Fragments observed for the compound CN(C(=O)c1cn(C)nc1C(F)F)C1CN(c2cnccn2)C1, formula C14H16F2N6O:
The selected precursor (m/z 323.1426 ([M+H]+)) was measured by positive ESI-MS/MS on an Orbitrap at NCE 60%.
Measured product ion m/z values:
172.068 9 C7H8F2N3+
159.036 48 C6H5F2N2O+
150.066 4 C7H8N3O+
139.030 2 C6H4FN2O+
135.055 7 C7H7N2O+
134.071 100 C7H8N3+
133.063 9
123.055 9 C6H7N2O+
117.045 4 C7H5N2+
111.055 4 C5H7N2O+
108.056 9 C5H6N3+
107.060 55 C6H7N2+
97.040 9
93.045 3 C5H5N2+
81.045 14 C4H5N2+
80.049 9 C5H6N+
